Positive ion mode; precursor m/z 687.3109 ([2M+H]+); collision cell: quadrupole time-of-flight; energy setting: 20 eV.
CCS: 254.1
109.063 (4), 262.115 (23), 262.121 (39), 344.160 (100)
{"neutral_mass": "343.1532", "formula": "C18H21N3O4", "groups": "lactam; urea; benzene ring; furan", "smiles": "Cc1ccc(C(C)NC(=O)NC(C)c2ccc3c(c2)NC(=O)CO3)o1"}
